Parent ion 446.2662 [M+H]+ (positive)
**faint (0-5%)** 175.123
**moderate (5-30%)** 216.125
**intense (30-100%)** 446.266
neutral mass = 445.2590
candidate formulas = C25H31N7O (-0.2 ppm), C25H39N3S2 (+0.9 ppm), C17H35N9O3S (+1.3 ppm), C24H44ClNS2 (-3.2 ppm), C16H38Cl2FN9 (-4.9 ppm); 46 CHNOPSFCl formulas within 5 ppm
formula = C25H31N7O
precursor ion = C25H32N7O+
smiles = n1nc(C)n2nc(N3CCC(OCC#CCN4CCN(c5ccccc5)CC4)CC3)ccc12
instrument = Orbitrap ID-X
collision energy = 20% (normalized)
